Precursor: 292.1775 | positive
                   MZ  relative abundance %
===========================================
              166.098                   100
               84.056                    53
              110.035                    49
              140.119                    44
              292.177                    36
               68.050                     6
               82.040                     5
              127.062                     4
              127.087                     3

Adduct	[M+H]+
Formula	C14H21N5O2
Fragments	166.098 C8H12N3O+; 110.035 C4H4N3O+; 84.056 C3H6N3+
Smiles	CCCCn1nccc1NC(=O)NCc1c(C)noc1C
Instrument	Bruker timsTOF Pro 2
Collision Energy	stepped 20/40/60 eV
Ccs	168.9
